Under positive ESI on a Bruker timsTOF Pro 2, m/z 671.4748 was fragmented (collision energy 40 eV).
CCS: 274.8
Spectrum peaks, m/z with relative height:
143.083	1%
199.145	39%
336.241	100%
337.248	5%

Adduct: [2M+H]+
Formula: C17H29N5O2
Smiles: CC(C)COC(=O)N1CCN(Cc2nnc(C3CCC3)n2C)CC1
